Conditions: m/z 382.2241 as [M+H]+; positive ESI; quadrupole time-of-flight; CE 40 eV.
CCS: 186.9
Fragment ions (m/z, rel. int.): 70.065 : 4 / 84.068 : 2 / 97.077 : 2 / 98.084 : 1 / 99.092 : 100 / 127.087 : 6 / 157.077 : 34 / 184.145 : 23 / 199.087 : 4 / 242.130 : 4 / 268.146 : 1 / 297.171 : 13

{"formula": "C21H27N5O2", "smiles": "O=C(CN1CCN(C(=O)CCc2cnn(-c3ccccc3)c2)CC1)NC1CC1"}
